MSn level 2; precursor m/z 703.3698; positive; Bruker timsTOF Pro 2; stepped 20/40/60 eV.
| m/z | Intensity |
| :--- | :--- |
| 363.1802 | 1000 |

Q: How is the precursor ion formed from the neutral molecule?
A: [2M+Na]+
Q: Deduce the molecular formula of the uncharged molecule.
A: C19H24N4O2
